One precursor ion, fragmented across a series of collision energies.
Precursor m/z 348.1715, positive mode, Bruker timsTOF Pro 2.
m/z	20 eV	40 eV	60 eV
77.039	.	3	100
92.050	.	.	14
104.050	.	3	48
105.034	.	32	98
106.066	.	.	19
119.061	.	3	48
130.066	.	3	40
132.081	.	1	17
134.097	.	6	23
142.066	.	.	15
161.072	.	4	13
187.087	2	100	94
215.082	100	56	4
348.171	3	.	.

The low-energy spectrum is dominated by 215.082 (C12H11N2O2+), the high-energy spectrum by 77.039 (C6H5+).
adduct: [M+H]+
formula: C21H21N3O2
smiles: C(CCC(=O)N1CC(C)c2ccccc21)c1nnc(-c2ccccc2)o1
